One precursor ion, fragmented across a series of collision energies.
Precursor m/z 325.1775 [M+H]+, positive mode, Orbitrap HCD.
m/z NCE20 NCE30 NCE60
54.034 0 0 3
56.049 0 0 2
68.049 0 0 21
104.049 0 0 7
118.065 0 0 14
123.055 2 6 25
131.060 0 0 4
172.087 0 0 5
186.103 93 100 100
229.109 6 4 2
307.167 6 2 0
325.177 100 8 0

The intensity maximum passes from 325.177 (C17H21N6O+) at low energy to 186.103 (C11H12N3+) at high energy.
Formula: C17H20N6O
Smiles: Cc1cc(C(=O)NCCc2nnc(-c3ccccc3)n2C)n(C)n1
